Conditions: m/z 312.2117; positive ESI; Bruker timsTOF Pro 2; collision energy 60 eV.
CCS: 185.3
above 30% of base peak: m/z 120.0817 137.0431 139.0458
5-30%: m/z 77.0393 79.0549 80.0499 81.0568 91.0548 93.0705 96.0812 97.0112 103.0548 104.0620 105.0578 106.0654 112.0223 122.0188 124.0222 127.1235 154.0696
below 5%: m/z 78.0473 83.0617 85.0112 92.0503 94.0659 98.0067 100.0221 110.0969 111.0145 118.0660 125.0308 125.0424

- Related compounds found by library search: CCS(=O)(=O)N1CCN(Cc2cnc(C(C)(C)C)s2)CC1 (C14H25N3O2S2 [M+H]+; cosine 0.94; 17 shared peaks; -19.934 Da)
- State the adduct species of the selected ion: [M+H]+
- Neutral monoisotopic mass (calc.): 311.2031
- Predicted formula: C16H29N3OS
- How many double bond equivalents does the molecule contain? 4
- Functional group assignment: alcohol; tertiary amine; piperazine; thiazole
- Proposed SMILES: CCC(CO)N1CCN(Cc2cnc(C(C)(C)C)s2)CC1
- What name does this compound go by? 2-{4-[(2-tert-butyl-1,3-thiazol-5-yl)methyl]piperazin-1-yl}butan-1-ol
